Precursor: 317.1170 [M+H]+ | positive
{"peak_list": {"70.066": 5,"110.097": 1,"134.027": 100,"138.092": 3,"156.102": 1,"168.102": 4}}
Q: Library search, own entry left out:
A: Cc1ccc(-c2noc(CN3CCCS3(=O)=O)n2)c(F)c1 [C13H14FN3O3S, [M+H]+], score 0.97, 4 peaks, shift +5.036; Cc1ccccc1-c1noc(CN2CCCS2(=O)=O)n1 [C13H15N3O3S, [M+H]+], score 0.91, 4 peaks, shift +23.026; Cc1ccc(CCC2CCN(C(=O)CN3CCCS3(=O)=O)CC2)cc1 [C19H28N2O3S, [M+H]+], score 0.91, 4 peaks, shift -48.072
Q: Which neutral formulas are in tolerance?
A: C13H20N2O5S (+1.4 ppm), C10H18F2N2O7 (+4.8 ppm), C15H18F2O5 (-7.9 ppm), C11H19F3N2O3S (+9.1 ppm), C9H16N8O3S (+9.9 ppm); 61 CHNOPSFCl formulas within 10 ppm
Q: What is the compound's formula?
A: C13H20N2O5S
Q: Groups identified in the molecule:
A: carboxylic acid, amide, sulfonamide, pyrrolidine
Q: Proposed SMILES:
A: O=C(O)C1CN(C(=O)CN2CCCS2(=O)=O)CC1C1CC1
Q: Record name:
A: (3R,4R)-4-cyclopropyl-1-[2-(1,1-dioxo-1lambda6,2-thiazolidin-2-yl)acetyl]pyrrolidine-3-carboxylic acid
Q: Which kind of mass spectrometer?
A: Bruker timsTOF Pro 2
Q: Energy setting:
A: 40 eV
Q: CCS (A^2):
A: 172.1
